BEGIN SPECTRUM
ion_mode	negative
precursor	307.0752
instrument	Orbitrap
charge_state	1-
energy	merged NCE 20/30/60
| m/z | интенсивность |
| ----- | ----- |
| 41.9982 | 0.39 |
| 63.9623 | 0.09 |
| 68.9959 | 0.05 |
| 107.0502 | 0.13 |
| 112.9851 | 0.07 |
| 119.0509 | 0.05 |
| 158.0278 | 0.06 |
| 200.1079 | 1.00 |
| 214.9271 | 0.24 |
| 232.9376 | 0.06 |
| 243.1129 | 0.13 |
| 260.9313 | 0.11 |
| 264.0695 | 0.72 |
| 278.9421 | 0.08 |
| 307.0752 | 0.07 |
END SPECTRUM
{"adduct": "[M-H]-", "formula": "C14H16N2O4S", "smiles": "CN1C(=O)NC2c3ccccc3OC13CCCS(=O)(=O)C23"}
